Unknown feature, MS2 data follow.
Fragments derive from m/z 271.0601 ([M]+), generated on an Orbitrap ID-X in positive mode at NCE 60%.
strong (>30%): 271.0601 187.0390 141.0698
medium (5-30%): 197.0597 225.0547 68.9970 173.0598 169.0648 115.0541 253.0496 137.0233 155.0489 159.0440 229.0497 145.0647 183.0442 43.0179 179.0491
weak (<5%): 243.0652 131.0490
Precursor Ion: C15H11O5+
Fragments: 253.0496 C15H9O4+, 243.0652 C14H11O4+, 225.0547 C14H9O3+
Formula: C15H11O5+
Smiles: Oc1cc(O)c2ccc(-c3ccc(O)c(O)c3)[o+]c2c1
Name: Luteolinidin
